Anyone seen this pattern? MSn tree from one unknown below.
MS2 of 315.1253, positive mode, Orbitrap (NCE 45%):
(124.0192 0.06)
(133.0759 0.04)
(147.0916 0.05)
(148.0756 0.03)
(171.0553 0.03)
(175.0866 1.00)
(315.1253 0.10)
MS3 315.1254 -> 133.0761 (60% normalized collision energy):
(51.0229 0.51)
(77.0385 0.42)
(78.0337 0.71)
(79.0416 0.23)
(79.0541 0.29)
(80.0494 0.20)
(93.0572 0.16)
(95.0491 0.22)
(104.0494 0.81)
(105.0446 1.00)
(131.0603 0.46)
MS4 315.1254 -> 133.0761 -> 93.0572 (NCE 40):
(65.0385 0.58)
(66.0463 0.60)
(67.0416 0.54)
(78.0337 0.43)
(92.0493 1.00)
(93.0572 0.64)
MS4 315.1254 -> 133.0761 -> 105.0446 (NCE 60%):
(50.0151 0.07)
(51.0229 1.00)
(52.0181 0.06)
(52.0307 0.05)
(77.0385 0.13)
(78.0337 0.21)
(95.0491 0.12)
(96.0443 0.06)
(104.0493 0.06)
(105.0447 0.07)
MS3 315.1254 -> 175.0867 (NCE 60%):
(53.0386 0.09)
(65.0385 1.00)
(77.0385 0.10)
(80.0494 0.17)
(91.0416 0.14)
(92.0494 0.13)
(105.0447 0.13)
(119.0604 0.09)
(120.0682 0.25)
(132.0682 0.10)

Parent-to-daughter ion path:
C16H16FN4O2+ -(C8H7FN2O2)-> C8H9N2+ -(C2H2N)-> C6H7N+
C16H16FN4O2+ -(C8H7FN2O2)-> C8H9N2+ -(C2H4)-> C6H5N2+
C16H16FN4O2+ -(C6H5FN2O)-> C10H11N2O+
What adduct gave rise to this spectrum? [M+H]+
Molecular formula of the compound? C16H15FN4O2
Suggested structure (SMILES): O=C(NCc1cncc(N2CCCC2=O)c1)c1cncc(F)c1
